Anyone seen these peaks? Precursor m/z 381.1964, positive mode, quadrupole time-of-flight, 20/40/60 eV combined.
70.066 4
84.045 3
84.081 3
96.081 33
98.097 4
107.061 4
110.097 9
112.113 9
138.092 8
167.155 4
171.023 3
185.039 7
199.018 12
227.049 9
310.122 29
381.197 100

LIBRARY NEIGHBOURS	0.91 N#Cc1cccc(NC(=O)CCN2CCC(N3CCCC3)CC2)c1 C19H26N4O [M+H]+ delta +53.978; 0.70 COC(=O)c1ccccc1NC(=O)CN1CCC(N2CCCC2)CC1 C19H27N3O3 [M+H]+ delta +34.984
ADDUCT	[M+H]+
CANDIDATE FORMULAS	C11H28N10OS2 (+0.6 ppm), C18H28N4O3S (+2.4 ppm), C17H30ClFN2O4 (+3.4 ppm), C13H28F4N4O2S (+5.8 ppm); 63 CHNOPSFCl formulas within 10 ppm
FORMULA	C18H28N4O3S
FRAGMENTS	310.122 C14H20N3O3S+, 110.097 C7H12N+, 96.081 C6H10N+
NEUTRAL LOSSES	C4H9N (pyrrolidine) to 310.122
SMILES	NS(=O)(=O)c1cccc(NC(=O)CCN2CCC(N3CCCC3)CC2)c1
